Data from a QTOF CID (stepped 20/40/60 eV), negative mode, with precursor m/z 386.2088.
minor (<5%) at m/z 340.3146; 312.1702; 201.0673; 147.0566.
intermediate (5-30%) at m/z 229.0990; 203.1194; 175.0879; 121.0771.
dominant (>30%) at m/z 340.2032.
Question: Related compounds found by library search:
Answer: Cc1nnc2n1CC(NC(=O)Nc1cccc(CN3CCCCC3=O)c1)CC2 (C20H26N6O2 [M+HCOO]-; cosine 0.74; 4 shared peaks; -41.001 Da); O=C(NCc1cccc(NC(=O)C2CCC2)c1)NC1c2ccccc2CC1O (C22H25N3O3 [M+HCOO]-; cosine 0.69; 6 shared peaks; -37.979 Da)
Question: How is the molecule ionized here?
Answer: [M+HCOO]-
Question: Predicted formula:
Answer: C20H27N3O2
Question: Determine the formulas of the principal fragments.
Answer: 340.2032 C20H26N3O2-; 229.0990 C13H13N2O2-; 203.1194 C12H15N2O-; 175.0879 C10H11N2O-; 121.0771 C7H9N2-
Question: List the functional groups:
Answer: amide; urea; benzene ring
Question: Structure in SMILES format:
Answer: O=C(NCc1cccc(NC(=O)C2CCC2)c1)NCC1CC=CCC1
